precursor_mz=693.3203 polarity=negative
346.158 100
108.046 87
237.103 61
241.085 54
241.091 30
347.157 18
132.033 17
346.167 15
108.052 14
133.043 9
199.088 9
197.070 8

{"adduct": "[2M-H]-", "formula": "C21H21N3O2", "fragments": "346.158 C21H20N3O2-; 237.103 C15H13N2O-; 199.088 C12H11N2O-; 197.070 C12H9N2O-; 108.046 C6H6NO-", "smiles": "O=c1cc(C)c(C(=O)Nc2ccccc2NCc2ccccc2C)c[nH]1", "instrument": "Bruker timsTOF Pro 2", "collision_energy": "60 eV", "ccs": "267.0"}
